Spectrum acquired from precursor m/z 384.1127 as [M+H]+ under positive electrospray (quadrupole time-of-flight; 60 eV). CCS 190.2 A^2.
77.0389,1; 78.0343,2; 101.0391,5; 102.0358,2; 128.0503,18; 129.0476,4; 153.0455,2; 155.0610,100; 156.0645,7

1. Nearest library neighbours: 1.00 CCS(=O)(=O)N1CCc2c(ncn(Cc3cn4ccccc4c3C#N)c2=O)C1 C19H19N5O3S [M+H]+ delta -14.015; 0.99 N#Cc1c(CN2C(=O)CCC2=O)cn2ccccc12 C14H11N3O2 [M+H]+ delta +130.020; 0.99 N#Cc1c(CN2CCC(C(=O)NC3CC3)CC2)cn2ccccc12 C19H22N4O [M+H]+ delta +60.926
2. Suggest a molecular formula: C18H17N5O3S
3. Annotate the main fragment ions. 155.0610 C10H7N2+; 128.0503 C9H6N+; 101.0391 C8H5+
4. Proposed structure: CS(=O)(=O)N1CCc2c(ncn(Cc3cn4ccccc4c3C#N)c2=O)C1
